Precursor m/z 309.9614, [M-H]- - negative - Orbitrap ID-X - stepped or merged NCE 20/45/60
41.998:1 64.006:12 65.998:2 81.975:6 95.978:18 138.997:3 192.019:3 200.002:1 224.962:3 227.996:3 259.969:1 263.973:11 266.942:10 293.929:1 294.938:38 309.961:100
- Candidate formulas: C12H7Cl2N3OS (0.0 ppm), C10H9Cl2FNO3P (+1.8 ppm), C10H3ClFN5O2S (+2.2 ppm), C10H5F4NO2S2 (-3.6 ppm); 28 CHNOPSFCl formulas within 5 ppm
- Give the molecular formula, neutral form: C12H7Cl2N3OS
- Assign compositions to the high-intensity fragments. 294.938 C11H3Cl2N3OS-; 263.973 C11H4Cl2N3O-; 192.019 C11H2N3O-
- What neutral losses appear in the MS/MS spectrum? CH3 (a methyl radical) to 294.938
- Which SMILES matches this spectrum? CSc1nc(-c2ccc(Cl)cc2Cl)[nH]c(=O)c1C#N
- So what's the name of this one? 2-(2,4-dichlorophenyl)-4-hydroxy-6-(methylsulfanyl)-5-pyrimidinecarbonitrile
